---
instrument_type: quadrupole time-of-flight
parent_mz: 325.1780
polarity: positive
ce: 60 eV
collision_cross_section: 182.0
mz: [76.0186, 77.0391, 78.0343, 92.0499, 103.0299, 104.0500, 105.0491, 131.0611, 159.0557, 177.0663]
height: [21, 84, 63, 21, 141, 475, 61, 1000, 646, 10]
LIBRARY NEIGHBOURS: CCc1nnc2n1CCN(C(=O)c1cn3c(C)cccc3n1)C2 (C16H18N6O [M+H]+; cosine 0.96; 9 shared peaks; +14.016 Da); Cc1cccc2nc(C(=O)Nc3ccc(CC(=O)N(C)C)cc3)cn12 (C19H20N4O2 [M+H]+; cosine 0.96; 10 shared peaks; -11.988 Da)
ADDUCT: [M+H]+
FORMULA: C17H20N6O
PRECURSOR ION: C17H21N6O+
RDBE: 11
SMILES: Cc1cccc2nc(C(=O)N3CCn4c(nnc4C(C)C)C3)cn12
NAME: 7-{5-methylimidazo[1,2-a]pyridine-2-carbonyl}-3-(propan-2-yl)-5H,6H,7H,8H-[1,2,4]triazolo[4,3-a]pyrazine
